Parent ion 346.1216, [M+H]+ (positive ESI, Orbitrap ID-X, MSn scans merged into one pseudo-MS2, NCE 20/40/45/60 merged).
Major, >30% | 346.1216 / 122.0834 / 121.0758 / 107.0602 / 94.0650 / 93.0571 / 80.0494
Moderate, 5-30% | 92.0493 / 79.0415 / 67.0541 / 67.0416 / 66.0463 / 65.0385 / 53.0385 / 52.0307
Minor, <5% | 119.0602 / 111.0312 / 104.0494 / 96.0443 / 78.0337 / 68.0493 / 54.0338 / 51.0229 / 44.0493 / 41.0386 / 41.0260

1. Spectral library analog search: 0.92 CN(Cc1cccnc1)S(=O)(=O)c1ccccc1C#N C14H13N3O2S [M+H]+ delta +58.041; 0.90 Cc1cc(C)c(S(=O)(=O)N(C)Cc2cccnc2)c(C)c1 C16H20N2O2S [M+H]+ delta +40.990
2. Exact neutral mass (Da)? 345.1147
3. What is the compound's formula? C17H19N3O3S
4. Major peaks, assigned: 121.0758 C7H9N2+; 107.0602 C6H7N2+; 94.0650 C6H8N+; 93.0571 C6H7N+; 80.0494 C5H6N+
5. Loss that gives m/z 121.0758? C10H11NO3S
6. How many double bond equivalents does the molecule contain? 10
7. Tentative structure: CN(Cc1cccnc1)S(=O)(=O)c1ccc2c(c1)CCCC(=O)N2
